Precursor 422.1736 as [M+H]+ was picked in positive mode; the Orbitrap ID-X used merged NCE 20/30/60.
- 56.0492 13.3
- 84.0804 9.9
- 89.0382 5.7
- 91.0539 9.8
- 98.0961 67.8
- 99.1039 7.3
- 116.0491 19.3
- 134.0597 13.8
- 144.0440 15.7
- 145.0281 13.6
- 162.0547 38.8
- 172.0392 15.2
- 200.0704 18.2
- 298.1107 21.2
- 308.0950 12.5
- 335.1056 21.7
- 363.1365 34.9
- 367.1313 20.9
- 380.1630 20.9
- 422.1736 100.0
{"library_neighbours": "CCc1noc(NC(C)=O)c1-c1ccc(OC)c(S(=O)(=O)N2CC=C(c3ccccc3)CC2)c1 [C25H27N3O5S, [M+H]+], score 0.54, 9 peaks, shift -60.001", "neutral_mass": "421.1671", "candidate_formulas": "C17H25F2N3O7 (+0.6 ppm), C14H30Cl2FN5O4 (+1.0 ppm), C20H27N3O5S (-1.9 ppm), C24H27N3S2 (+4.0 ppm); 74 CHNOPSFCl formulas within 5 ppm", "formula": "C20H27N3O5S", "precursor_ion": "C20H28N3O5S+", "groups": "amide, methoxy, sulfonamide, benzene ring, piperidine", "smiles": "CCc1noc(NC(C)=O)c1-c1ccc(OC)c(S(=O)(=O)N2CCC(C)CC2)c1", "name": "N-(3-ETHYL-4-{4-METHOXY-3-[(4-METHYLPIPERIDIN-1-YL)SULFONYL]PHENYL}-1,2-OXAZOL-5-YL)ACETAMIDE"}
